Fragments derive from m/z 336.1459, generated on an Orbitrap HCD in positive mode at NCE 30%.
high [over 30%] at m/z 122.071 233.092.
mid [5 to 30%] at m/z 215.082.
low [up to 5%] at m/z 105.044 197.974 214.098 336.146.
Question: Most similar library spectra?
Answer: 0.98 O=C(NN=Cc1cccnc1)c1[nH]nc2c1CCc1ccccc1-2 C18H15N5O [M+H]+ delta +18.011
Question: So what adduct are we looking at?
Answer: [M+H]+
Question: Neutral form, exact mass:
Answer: 335.1382
Question: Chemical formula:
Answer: C18H17N5O2
Question: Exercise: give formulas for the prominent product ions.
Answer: 215.082 C12H11N2O2+, 122.071 C6H8N3+, 105.044 C6H5N2+
Question: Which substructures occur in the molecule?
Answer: amide; benzene ring; pyridine; pyrazole
Question: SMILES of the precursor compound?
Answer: CCOc1cccc(-c2cc(C(=O)NN=Cc3cccnc3)[nH]n2)c1
